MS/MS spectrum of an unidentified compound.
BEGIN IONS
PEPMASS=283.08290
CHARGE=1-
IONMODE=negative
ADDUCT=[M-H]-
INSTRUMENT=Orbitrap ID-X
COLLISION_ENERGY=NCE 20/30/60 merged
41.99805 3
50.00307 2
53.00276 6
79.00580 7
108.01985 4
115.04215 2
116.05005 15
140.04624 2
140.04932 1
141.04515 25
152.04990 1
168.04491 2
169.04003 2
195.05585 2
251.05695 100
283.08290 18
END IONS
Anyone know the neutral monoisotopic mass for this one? 284.0909. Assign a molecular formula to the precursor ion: C14H11N4O3-. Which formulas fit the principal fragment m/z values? 251.05695 C13H7N4O2-; 141.04515 C9H5N2-; 116.05005 C8H6N-; 108.01985 C4H2N3O-; 79.00580 C4HNO-; 41.99805 CNO-. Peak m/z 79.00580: C4HNO-. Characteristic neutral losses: CH4O (methanol) to 251.05695. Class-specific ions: 41.99805 = cyanate. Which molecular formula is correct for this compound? C14H12N4O3. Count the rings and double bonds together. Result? 11. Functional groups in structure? ester, amide, methoxy, benzene ring, indole, pyrazole. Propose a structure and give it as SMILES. C(=O)(Nc1cn[nH]c1C(=O)OC)c1ccc2cc[nH]c2c1.
